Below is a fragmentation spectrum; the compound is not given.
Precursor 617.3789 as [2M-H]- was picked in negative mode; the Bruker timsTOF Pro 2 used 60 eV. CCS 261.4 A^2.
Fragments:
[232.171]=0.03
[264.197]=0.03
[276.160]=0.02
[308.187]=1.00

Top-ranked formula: C17H27NO4. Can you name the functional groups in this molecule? carboxylic acid, amide, methoxy. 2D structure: COC1(C)CC(NC(=O)C23CCC(C(=O)O)(CC2)C3)C1(C)C.
